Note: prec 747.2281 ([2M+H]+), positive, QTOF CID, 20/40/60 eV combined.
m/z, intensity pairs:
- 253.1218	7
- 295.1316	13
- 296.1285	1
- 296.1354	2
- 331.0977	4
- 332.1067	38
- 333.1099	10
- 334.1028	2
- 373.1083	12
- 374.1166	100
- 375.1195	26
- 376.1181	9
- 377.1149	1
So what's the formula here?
C18H19N3O4S
Calculated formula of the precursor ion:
C36H39N6O8S2+
Which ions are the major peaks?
374.1166 C18H20N3O4S+
Detected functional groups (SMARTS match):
amide, aniline nitrogen, sulfonamide, benzene ring
Elucidated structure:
CC(=O)N1CCc2cc(NC(=O)c3cccc(NS(C)(=O)=O)c3)ccc21
